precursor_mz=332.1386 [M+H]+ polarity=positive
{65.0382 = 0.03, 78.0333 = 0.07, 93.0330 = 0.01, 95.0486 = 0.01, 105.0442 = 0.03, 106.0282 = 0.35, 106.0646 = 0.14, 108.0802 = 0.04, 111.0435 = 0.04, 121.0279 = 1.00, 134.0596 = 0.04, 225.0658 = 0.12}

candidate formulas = C13H27Cl2NO4 (-1.2 ppm), C20H17N3O2 (-2.3 ppm), C14H22ClF4NO (-3.9 ppm); 26 CHNOPSFCl formulas within 5 ppm
formula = C20H17N3O2
smiles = CN(C(=O)c1ccc(NC(=O)c2ccncc2)cc1)c1ccccc1
instrument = Orbitrap ID-X
collision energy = NCE 60%
